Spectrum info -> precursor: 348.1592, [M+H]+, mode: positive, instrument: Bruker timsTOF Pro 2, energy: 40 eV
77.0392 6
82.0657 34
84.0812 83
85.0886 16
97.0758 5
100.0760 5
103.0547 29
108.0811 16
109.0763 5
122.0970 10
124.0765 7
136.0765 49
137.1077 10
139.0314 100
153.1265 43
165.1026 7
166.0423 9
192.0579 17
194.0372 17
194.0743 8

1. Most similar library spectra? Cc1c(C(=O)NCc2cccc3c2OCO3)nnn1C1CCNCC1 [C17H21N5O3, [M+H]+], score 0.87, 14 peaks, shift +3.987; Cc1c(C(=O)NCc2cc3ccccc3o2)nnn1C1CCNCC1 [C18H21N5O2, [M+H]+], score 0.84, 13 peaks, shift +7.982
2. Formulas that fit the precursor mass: C17H22ClN5O (+1.8 ppm), C16H23F2NO5 (-7.2 ppm), C14H22FN3O6 (+7.7 ppm), C17H27ClFNOS (+9.6 ppm); 59 CHNOPSFCl formulas within 10 ppm
3. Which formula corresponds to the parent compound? C17H22ClN5O
4. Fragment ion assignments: 139.0314 C8H8Cl+, 103.0547 C8H7+, 85.0886 C5H11N+, 84.0812 C5H10N+, 82.0657 C5H8N+
5. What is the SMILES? c1c(Cl)cccc1C(C)NC(=O)c1nnn(C2CCNCC2)c1C
